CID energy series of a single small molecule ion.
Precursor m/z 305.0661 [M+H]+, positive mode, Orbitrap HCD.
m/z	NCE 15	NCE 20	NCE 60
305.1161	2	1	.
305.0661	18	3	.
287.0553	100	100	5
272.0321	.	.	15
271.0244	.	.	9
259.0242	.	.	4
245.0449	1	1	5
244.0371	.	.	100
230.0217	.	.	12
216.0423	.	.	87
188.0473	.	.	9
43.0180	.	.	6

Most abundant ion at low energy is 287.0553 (C15H11O6+); at high energy it is 244.0371 (C13H8O5+).
1. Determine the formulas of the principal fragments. 287.0553 C15H11O6+; 272.0321 C14H8O6+; 244.0371 C13H8O5+; 230.0217 C12H6O5+; 216.0423 C12H8O4+
2. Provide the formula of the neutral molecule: C15H12O7
3. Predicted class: Benzopyrans / 1-benzopyrans
4. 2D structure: C1=C(C)OCc2c1oc1cc(OC)c(O)c(C(=O)O)c1c2=O
